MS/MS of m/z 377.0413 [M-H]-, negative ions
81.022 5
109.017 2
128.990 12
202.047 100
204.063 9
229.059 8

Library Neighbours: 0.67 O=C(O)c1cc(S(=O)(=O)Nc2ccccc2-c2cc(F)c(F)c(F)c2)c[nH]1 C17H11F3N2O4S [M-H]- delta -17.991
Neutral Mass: 378.0486
Formula: C17H12F2N2O4S
Rdbe: 12
Groups: carboxylic acid, aniline nitrogen, sulfonamide, benzene ring, aryl fluoride
Smiles: O=C(O)c1cc(S(=O)(=O)Nc2ccc(F)cc2-c2ccc(F)cc2)c[nH]1
Instrument: Bruker timsTOF Pro 2
Collision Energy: 40 eV
Ccs: 174.0
